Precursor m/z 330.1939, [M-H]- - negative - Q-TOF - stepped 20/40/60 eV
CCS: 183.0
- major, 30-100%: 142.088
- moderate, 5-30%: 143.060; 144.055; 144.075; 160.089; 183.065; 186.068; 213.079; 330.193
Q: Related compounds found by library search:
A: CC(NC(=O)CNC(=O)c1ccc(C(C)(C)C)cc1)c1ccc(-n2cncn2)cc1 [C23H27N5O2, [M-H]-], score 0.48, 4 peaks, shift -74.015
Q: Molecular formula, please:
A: C17H25N5O2
Q: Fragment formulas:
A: 183.065 C10H7N4-; 144.055 C8H6N3-; 143.060 C9H7N2-
Q: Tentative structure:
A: c1ccc(C(C)NC(=O)NC(CO)CC(C)C)cc1-n1cncn1
